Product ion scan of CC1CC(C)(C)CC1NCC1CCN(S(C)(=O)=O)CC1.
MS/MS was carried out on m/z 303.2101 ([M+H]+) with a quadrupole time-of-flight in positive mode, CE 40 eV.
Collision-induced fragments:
176.075,100[C7H14NO2S+]  98.097,15[C6H12N+]  108.012,5[C2H6NO2S+]  96.082,5[C6H10N+]  97.089,5[C6H11N+]  122.028,2[C3H8NO2S+]  69.071,2[C5H9+]
CCS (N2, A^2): 170.6
